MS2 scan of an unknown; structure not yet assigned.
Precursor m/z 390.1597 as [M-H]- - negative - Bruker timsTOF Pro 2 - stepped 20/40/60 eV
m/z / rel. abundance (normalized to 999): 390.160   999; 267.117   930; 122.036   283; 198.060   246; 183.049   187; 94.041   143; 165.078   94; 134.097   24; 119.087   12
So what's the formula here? C18H25N5O3S
Annotation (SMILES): O=C(CCc1nnc[nH]1)N1CCN(S(=O)(=O)c2ccc(C(C)C)cc2)CC1
